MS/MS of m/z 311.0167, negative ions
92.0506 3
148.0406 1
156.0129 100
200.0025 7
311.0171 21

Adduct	[M-H]-
Formula	C12H12N2O4S2
Fragments	200.0025 C7H6NO4S-; 156.0129 C6H6NO2S-
Rdbe	8
Groups	carboxylic acid; sulfonamide; benzene ring; thiazole
Smiles	c1(S(=O)(=O)NCc2cnc(C)s2)ccc(C(=O)O)cc1
Instrument	Bruker timsTOF Pro 2
Collision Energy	20 eV
Ccs	166.7
